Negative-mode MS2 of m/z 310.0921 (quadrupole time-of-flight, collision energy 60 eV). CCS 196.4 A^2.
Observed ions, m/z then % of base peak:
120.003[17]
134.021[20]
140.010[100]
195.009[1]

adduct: [M-H]-
candidate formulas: C15H18FNO3S (+0.8 ppm), C16H11F2N5 (+3.6 ppm), C8H15F2N7O2S (+5.7 ppm), C11H14FN7OS (+9.4 ppm); 42 CHNOPSFCl formulas within 10 ppm
formula: C15H18FNO3S
smiles: CSCc1cc(C(=O)N2CCC(C(=O)O)CC2)ccc1F
